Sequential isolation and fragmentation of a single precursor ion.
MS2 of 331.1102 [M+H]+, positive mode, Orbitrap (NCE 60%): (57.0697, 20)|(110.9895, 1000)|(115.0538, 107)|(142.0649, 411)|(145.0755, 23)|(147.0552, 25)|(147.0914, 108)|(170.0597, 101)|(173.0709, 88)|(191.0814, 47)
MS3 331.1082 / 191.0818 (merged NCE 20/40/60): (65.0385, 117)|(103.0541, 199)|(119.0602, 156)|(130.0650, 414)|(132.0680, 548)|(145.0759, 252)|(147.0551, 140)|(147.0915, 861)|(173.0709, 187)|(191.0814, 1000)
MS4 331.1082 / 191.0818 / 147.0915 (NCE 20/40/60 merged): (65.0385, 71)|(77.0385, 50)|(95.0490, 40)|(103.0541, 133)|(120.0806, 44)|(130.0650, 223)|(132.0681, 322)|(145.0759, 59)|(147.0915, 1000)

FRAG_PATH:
C17H19N2O3S+, minus C7H8OS gives C10H11N2O2+, minus CO2 gives C9H11N2+
{"formula": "C17H18N2O3S", "smiles": "C(=O)(Nc1ccc2c(c1)CCCN2C(=O)c1cccs1)OCC"}
